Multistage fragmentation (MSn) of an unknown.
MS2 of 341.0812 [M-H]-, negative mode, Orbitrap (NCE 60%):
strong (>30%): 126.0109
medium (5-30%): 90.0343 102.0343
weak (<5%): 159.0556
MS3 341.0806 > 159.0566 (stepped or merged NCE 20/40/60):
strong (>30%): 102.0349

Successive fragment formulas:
C17H14ClN4O2- -(C8H7ClN2O)-> C9H7N2O-
1. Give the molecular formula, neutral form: C17H15ClN4O2
2. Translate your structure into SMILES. C(NC(=O)Nc1ccccc1Cl)c1nn(C)c(=O)c2ccccc12
